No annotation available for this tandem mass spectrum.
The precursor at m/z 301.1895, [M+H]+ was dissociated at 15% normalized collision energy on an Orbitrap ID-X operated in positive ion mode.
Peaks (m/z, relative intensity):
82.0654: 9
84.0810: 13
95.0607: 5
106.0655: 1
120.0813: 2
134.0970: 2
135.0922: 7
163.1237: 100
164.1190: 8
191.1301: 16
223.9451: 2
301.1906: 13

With [M+H]+ as the ion type, we get M = 301.1895 - 1.0073 = 300.1822.
How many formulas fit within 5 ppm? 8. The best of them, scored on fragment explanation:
C11H21FN8O 0.0 ppm, 99%
C13H25ClN6 -2.3 ppm, 89%
C16H23F3N2 +3.0 ppm, 84%
C14H20N8 +3.8 ppm, 99%
Tied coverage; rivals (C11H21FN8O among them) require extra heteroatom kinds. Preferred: C14H20N8, +3.8 ppm, RDBE 9.
Consistent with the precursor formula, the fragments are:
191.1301 C10H15N4+, loss of C4H6N4
164.1190 C9H14N3+, loss of C5H7N5
135.0922 C8H11N2+, loss of C6H10N6
84.0810 C5H10N+, loss of C9H11N7
82.0654 C5H8N+, loss of C9H13N7
Putative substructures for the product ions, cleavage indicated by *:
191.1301 *CN1CCC(n2cc(C3CC3)nn2)C1
164.1190 *CCC(C*)n1cc(C2CC2)nn1
84.0810 *CN1CCC(*)C1
82.0654 *CN1CCC(*)C1
Identified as c1c(C2CC2)nnn1C1CCN(Cc2nnnn2C2CC2)C1 (molecular formula C14H20N8).
